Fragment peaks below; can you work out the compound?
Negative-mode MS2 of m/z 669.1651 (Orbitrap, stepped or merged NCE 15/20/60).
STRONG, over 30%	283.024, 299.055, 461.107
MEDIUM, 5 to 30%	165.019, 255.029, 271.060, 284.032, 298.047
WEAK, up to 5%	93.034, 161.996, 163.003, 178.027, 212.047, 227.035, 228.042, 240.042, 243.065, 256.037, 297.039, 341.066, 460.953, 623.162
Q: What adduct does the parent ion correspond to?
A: [M+HCOO]-
Q: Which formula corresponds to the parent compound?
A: C28H32O16
Q: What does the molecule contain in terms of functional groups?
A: phenol; alcohol; methoxy; glycoside; benzene ring
Q: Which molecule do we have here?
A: Complanatuside
Q: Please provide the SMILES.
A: COc1cc(O)c2c(=O)c(OC3OC(CO)C(O)C(O)C3O)c(-c3ccc(OC4OC(CO)C(O)C(O)C4O)cc3)oc2c1
